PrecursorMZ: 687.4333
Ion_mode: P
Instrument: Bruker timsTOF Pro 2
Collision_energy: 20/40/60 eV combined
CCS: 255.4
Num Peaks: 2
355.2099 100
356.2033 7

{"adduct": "[2M+Na]+", "neutral_mass": "332.2212", "formula": "C18H28N4O2"}
